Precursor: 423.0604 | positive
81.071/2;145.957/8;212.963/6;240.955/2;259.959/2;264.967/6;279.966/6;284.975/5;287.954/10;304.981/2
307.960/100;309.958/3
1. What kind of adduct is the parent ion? [M+H]+
2. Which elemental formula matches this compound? C16H15Cl2F3N4O2
3. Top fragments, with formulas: 307.960 C10H3Cl2F3N3O+; 287.954 C10H2Cl2F2N3O+; 279.966 C9H3Cl2F3N3+
4. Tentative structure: CC=CCC(CO)NC(=O)c1cnn(-c2ncc(Cl)cc2Cl)c1C(F)(F)F
5. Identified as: 1-(3,5-dichloropyridin-2-yl)-N-(1-hydroxyhex-4-en-2-yl)-5-(trifluoromethyl)-1H-pyrazole-4-carboxamide
6. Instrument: Bruker timsTOF Pro 2
7. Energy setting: 40 eV
8. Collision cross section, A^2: 190.1
